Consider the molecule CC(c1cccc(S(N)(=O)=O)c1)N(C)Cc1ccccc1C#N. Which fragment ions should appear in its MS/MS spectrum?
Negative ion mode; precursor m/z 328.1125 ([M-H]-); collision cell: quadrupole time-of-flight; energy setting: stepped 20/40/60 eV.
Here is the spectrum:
<peaks>
(328.1132 | 1.000)
(197.0395 | 0.253)
(184.0440 | 0.410)
(183.0358 | 0.218)
(182.0284 | 0.657)
(168.0247 | 0.043)
(133.0771 | 0.058)
(120.0822 | 0.028)
(118.0669 | 0.165)
(117.0465 | 0.039)
(79.9819 | 0.099)
</peaks>
CCS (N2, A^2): 178.2
